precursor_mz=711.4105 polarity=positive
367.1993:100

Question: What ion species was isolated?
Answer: [2M+Na]+
Question: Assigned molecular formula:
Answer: C20H28N2O3
Question: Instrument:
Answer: Bruker timsTOF Pro 2
Question: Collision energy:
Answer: 20 eV
Question: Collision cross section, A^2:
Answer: 262.8
